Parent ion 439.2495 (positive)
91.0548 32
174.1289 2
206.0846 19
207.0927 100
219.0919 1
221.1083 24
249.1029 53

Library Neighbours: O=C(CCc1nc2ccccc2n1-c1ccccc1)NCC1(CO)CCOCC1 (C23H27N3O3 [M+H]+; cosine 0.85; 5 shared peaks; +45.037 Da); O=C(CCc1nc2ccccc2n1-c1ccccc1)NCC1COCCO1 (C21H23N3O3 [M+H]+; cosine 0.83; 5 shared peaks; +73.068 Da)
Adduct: [M+H]+
Candidate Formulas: C28H30N4O (+0.6 ppm), C21H36F2O7 (-1.6 ppm), C18H31FN10S (-3.6 ppm), C20H36F6OS (+7.1 ppm); 96 CHNOPSFCl formulas within 10 ppm
Formula: C28H30N4O
Precursor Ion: C28H31N4O+
Fragments: 249.1029 C16H13N2O+; 221.1083 C15H13N2+; 207.0927 C14H11N2+; 206.0846 C14H10N2+; 91.0548 C7H7+
Smiles: O=C(CCc1nc2ccccc2n1-c1ccccc1)NC1CCN(Cc2ccccc2)CC1
Name: N-(1-benzylpiperidin-4-yl)-3-(1-phenyl-1H-1,3-benzodiazol-2-yl)propanamide
Instrument: Bruker timsTOF Pro 2
Collision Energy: 60 eV
Ccs: 218.8
